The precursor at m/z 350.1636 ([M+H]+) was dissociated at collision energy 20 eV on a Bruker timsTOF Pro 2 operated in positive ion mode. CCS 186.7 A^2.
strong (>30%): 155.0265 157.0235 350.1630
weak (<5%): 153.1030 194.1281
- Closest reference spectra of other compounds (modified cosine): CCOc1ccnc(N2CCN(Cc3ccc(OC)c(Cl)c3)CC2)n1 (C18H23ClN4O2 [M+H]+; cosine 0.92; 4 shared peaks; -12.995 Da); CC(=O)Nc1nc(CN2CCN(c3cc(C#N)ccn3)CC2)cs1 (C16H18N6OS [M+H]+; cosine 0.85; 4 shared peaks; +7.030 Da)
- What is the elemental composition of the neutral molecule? C18H24ClN3O2
- The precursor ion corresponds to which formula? C18H25ClN3O2+
- Which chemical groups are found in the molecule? methoxy; tertiary amine; benzene ring; piperidine; aryl chloride
- Tentative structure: c1cc(OC)c(Cl)cc1CN1CCCC(c2nnc(CC)o2)C1C
- Can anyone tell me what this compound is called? (2S,3S)-1-[(3-chloro-4-methoxyphenyl)methyl]-3-(5-ethyl-1,3,4-oxadiazol-2-yl)-2-methylpiperidine
